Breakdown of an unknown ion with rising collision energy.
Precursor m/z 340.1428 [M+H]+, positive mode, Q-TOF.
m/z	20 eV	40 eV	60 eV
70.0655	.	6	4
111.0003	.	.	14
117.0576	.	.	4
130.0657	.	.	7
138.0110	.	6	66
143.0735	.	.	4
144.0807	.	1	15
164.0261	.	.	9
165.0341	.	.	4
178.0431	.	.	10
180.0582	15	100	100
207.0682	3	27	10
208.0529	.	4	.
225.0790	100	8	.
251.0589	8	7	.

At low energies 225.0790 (C11H14ClN2O+) dominates the spectrum; 180.0582 (C10H11ClN+) does so at high energies.
{"fragments": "225.0790 C11H14ClN2O+, 207.0682 C11H12ClN2+, 180.0582 C10H11ClN+, 144.0807 C10H10N+, 138.0110 C7H5ClN+, 111.0003 C6H4Cl+", "formula": "C16H22ClN3O3", "smiles": "C(O)C(CC)NC(=O)NC1CCCN(c2ccccc2Cl)C1=O", "name": "1-[1-(2-chlorophenyl)-2-oxopiperidin-3-yl]-3-[(2R)-1-hydroxybutan-2-yl]urea"}
